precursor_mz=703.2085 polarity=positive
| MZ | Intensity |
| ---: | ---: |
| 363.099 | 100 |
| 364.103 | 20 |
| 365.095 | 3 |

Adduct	[2M+Na]+
Neutral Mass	340.1093
Formula	C15H20N2O5S
Rdbe	7
Instrument	Bruker timsTOF Pro 2
Collision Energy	stepped 20/40/60 eV
Ccs	246.0
